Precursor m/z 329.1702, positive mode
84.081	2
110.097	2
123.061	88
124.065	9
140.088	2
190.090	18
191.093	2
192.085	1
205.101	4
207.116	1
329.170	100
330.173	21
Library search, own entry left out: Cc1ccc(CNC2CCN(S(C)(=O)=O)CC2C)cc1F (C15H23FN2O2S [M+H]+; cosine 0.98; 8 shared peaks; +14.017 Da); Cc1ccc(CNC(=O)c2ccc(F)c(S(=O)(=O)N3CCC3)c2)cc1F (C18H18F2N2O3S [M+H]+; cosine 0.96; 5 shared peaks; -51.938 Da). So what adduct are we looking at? [M+H]+. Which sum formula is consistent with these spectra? C16H25FN2O2S. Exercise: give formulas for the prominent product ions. 190.090 C8H16NO2S+, 123.061 C8H8F+. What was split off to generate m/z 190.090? C8H10FN. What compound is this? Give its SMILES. CCC1CN(S(C)(=O)=O)CCC1NCc1ccc(C)c(F)c1. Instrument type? Bruker timsTOF Pro 2. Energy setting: 20 eV. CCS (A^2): 174.2.
